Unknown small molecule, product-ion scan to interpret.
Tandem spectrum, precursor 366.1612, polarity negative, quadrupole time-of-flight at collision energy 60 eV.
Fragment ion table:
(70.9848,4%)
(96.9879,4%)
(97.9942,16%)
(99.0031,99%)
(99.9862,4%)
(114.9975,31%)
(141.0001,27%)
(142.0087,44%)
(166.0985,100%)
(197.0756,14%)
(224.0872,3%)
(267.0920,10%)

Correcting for [M-H]-, the parent compound comes out at 366.1612 + 1.0073 = 367.1685 Da.
10 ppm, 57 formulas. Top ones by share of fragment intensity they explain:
C16H25N5O3S +1.8 ppm, 100%
C11H26ClN9OS +4.1 ppm, 100%
C10H26N9O2PS +4.6 ppm, 100%
C14H22FN9S -4.9 ppm, 97%
Explained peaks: C16H25N5O3S ties C11H26ClN9OS. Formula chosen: C16H25N5O3S (+1.8 ppm, RDBE 7).
Taking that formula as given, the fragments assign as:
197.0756 C9H13N2OS-, loss of C7H11N3O2
166.0985 C8H12N3O-, loss of C8H12N2O2S
142.0087 C4H4N3OS-, loss of C12H20N2O2
99.0031 C3H3N2S-, loss of C13H21N3O3
97.9942 C3H2N2S-, loss of C13H22N3O3
Structure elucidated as CC(C)CNC(=O)N1CCCC(CC(=O)Nc2ncc(C(N)=O)s2)C1; its formula is C16H25N5O3S.
